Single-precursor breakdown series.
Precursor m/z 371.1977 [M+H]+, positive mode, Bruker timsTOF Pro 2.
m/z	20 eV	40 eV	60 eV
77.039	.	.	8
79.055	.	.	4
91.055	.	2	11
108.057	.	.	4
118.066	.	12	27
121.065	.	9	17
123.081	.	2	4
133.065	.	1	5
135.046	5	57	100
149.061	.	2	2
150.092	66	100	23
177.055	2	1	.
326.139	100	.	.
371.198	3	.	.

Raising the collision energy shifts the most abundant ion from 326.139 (C19H20NO4+) to 135.046 (C8H7O2+).
- Anyone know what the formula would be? C21H26N2O4
- Structure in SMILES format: COc1ccc(C(CNC(=O)CCc2ccc3c(c2)OCO3)N(C)C)cc1
